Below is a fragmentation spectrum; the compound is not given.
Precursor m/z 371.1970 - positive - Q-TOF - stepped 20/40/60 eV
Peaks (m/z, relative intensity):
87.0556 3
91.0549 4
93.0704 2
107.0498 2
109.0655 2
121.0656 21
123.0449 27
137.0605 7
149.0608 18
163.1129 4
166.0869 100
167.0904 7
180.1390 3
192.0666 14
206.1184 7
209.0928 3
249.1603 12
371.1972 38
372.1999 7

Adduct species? [M+H]+. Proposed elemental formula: C21H26N2O4. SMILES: COc1cccc(C(C)(C)CNC(=O)N2CCOc3cc(O)ccc3C2)c1.
